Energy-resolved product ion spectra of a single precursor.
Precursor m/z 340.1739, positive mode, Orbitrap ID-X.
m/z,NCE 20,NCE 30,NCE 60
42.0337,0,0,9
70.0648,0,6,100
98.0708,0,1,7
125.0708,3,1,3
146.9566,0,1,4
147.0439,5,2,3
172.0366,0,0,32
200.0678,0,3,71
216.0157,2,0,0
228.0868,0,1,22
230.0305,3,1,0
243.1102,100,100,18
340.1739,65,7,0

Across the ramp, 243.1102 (C12H14F3N2+) is the base peak at the low end and 70.0648 (C4H8N+) at the high end.
adduct: [M+H]+
fragments: 243.1102 C12H14F3N2+; 228.0868 C11H11F3N2+; 200.0678 C10H9F3N+; 172.0366 C8H5F3N+; 70.0648 C4H8N+
formula: C16H20F3N5
smiles: Cc1nnc(CN2CCN(c3cccc(C(F)(F)F)c3)CC2)n1C
